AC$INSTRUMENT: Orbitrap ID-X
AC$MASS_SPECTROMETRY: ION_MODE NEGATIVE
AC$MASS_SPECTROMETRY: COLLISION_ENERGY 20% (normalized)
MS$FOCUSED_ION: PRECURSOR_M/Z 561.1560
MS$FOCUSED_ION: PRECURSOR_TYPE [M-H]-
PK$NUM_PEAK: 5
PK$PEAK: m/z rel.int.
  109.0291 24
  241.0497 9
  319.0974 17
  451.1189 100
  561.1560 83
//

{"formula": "C34H26O8", "class": "2-arylbenzofuran flavonoids", "np_class": "Shikimates and Phenylpropanoids / Isoflavonoids / 2-arylbenzofurans", "groups": "phenol; benzene ring; furan", "smiles": "CC1=CC2c3c(O)cc(-c4cc5ccc(O)cc5o4)cc3OC3(c4ccc(O)cc4O)Oc4cc(O)ccc4C(C1)C23", "name": "Albanol A"}
